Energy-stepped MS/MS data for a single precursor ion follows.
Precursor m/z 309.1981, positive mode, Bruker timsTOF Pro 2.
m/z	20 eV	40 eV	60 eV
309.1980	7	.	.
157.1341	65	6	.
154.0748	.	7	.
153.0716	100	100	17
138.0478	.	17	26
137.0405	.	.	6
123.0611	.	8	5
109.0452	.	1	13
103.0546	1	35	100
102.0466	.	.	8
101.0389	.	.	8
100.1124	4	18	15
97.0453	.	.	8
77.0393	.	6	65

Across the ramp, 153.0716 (C9H10FO+) is the base peak at the low end and 103.0546 (C8H7+) at the high end.
adduct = [M+H]+
formula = C17H25FN2O2
smiles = COc1cccc(F)c1C(C)NCC(=O)N1CCC(C)CC1
name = 2-{[1-(2-fluoro-6-methoxyphenyl)ethyl]amino}-1-(4-methylpiperidin-1-yl)ethan-1-one
